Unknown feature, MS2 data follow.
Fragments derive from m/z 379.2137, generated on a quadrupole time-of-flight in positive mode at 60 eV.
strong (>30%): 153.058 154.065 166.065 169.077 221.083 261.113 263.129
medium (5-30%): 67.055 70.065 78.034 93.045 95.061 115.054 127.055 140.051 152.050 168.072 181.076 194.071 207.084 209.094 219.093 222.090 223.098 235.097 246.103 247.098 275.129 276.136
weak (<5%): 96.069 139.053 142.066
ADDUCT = [M+H]+
DIAGNOSTIC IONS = 70.065 = pyrrolinium (proline/pyrrolidine immonium)
FORMULA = C22H26N4O2
RDBE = 12
SMILES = c1cccc2cccc(-c3nnc(N4CCC(OC)C4)n3CC3CCOC3)c12
